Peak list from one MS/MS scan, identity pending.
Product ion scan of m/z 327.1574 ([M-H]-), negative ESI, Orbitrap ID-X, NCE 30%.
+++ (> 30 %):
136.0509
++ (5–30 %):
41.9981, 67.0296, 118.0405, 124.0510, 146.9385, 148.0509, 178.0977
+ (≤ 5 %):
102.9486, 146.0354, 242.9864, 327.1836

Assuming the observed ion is [M-H]-, M is 327.1574 + 1.0073 = 328.1647 Da.
21 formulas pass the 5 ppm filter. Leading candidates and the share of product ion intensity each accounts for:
C16H20N6O2 -0.3 ppm, 93%
C13H24ClF3N4 +1.6 ppm, 78%
C11H21ClN10 +2.3 ppm, 75%
C11H23F3N6S -3.1 ppm, 78%
C13H21FN6O3 -3.8 ppm, 93%
Rather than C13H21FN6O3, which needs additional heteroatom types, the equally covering C16H20N6O2 is selected (-0.3 ppm, RDBE 10).
Top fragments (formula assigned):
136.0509 C6H6N3O-, loss of C10H13N3O
124.0510 C5H6N3O-, loss of C11H13N3O
118.0405 C6H4N3-, loss of C10H15N3O2
67.0296 C3H3N2-, loss of C13H16N4O2
41.9981 CNO-, loss of C15H19N5O; cyanate
Likely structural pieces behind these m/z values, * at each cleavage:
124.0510 *n1ccc(C(=O)NC)n1
67.0296 *c1ccn(*)n1
The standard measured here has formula C16H20N6O2 and structure CNC(=O)c1ccn(C2CCCN(c3ccncc3C(N)=O)C2)n1.
